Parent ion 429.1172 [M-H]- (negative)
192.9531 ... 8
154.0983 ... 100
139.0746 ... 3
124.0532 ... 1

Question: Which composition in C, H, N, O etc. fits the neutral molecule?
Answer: C18H24ClFN4O3S
Question: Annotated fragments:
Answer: 192.9531 C6H3ClFO2S-; 154.0983 C7H12N3O-
Question: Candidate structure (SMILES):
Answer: CCN(CC)Cc1nc(C2(NS(=O)(=O)c3cc(F)cc(Cl)c3)CCCC2)no1
Question: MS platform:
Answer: Bruker timsTOF Pro 2
Question: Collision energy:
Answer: 40 eV
Question: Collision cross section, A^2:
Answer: 269.7
